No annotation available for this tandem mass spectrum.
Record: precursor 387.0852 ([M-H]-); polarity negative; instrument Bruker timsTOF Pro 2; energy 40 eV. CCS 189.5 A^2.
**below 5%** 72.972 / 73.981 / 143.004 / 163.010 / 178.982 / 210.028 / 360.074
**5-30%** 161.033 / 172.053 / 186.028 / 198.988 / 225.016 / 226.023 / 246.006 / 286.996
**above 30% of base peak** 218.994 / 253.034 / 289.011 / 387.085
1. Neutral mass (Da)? 388.0914
2. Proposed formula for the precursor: C16H15ClF3N4O2-
3. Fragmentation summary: 289.011 C10H5ClF3N4O-, 286.996 C10H3ClF3N4O-, 253.034 C10H4F3N4O-, 246.006 C9H4ClF3N3-, 210.028 C9H3F3N3-
4. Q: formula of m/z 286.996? C10H3ClF3N4O-
5. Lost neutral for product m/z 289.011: C6H10O
6. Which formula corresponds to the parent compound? C16H16ClF3N4O2
7. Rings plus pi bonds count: 9
8. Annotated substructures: alcohol; aniline nitrogen; pyridine; trifluoromethyl; aryl chloride
9. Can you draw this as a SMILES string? O=c1c(Cl)c(NC2CCC(O)CC2)cnn1-c1ccc(C(F)(F)F)cn1
